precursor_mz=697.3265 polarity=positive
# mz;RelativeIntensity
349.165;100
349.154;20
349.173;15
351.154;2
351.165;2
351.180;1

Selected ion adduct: [2M+H]+. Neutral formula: C20H20N4O2. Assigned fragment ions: 349.165 C20H21N4O2+. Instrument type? Bruker timsTOF Pro 2. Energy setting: 20 eV. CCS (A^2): 261.9.
